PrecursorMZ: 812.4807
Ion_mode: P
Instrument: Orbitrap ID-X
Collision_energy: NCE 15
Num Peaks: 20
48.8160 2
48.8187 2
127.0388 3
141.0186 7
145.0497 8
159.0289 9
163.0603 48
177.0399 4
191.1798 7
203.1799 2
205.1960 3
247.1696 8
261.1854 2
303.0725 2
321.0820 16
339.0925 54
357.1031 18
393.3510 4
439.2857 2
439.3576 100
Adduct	[M+NH4]+
Neutral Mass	794.4453
Precursor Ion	C42H70NO14+
Fragments	439.3576 C30H47O2+; 357.1031 C12H21O12+; 339.0925 C12H19O11+; 321.0820 C12H17O10+; 163.0603 C6H11O5+
Formula	C42H66O14
Rdbe	10
Class	Terpene glycosides
Np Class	Terpenoids / Triterpenoids
Groups	carboxylic acid, alcohol, glycoside
Smiles	CC1(C)CCC2(C(=O)O)CCC3(C)C(=CCC4C5(C)CCC(OC6OC(C(=O)O)C(O)C(OC7OC(CO)C(O)C(O)C7O)C6O)C(C)(C)C5CCC43C)C2C1
Name	Calenduloside G
